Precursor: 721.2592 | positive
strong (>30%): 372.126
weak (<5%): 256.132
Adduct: [2M+Na]+
Formula: C18H23NO4S
Smiles: CCS(=O)(=O)CC(C)N(C)C(=O)COc1ccc2ccccc2c1
Instrument: Bruker timsTOF Pro 2
Collision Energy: stepped 20/40/60 eV
Ccs: 240.4
